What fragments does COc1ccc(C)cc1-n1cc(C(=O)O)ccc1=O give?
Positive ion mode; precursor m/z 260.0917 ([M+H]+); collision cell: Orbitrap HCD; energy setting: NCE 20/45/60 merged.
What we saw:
91.054 = 9% = C7H7+; 171.068 = 9% = C11H9NO+; 198.055 = 8% = C12H8NO2+; 199.063 = 16% = C12H9NO2+; 200.071 = 8% = C12H10NO2+; 227.058 = 11% = C13H9NO3+; 228.066 = 28% = C13H10NO3+; 260.092 = 100% = C14H14NO4+
